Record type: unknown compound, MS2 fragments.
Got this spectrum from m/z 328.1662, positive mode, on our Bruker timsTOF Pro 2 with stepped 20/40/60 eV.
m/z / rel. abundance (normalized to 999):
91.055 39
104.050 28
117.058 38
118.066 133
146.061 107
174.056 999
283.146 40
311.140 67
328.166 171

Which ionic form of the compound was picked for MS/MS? [M+H]+. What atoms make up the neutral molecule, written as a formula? C18H21N3O3. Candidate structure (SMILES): NC(=O)C12CCCC1CN(C(=O)c1ccc3c(c1)CCC(=O)N3)C2.
